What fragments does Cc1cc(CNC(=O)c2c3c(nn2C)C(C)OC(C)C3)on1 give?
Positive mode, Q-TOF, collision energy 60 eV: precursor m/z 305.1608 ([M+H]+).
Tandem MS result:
70.066 189
77.038 257
80.050 679
82.031 188
93.045 112
93.057 243
94.066 230
95.061 238
96.045 492
105.046 590
108.068 101
109.076 244
119.061 136
121.077 999
122.060 136
131.061 389
133.076 254
138.065 169
149.070 320
164.094 124
CCS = 175.9
